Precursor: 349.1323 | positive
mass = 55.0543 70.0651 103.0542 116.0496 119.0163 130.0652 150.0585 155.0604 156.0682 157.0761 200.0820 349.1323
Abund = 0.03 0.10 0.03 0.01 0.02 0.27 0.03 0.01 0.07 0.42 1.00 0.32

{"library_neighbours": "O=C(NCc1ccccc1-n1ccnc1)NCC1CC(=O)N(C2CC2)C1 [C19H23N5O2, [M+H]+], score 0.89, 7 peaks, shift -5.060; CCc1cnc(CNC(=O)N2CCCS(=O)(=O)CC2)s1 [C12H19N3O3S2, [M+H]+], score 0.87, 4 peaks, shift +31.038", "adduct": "[M+H]+", "candidate_formulas": "C11H27Cl2N4O2P (+0.4 ppm), C16H20N4O3S (-1.7 ppm), C14H14F2N8O (-2.4 ppm), C17H26Cl2O3 (-2.5 ppm), C9H26ClN6O2PS (-4.0 ppm); 41 CHNOPSFCl formulas within 5 ppm", "formula": "C16H20N4O3S", "rdbe": "9", "smiles": "C(=O)(NCc1ccccc1-n1ccnc1)N(C)C1CCS(=O)(=O)C1", "instrument": "Orbitrap ID-X", "collision_energy": "merged NCE 20/45/60"}
